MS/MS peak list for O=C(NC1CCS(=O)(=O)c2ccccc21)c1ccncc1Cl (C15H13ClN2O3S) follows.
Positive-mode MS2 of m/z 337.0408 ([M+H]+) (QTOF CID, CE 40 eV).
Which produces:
78.0347 14
91.0551 9
111.9954 3
114.0112 83
115.0548 9
116.0627 30
117.0702 23
129.0217 10
134.0191 6
135.0268 23
139.9903 17
151.0217 13
157.0168 100
163.0220 4
179.0166 3
181.0320 4
CCS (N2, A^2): 179.2
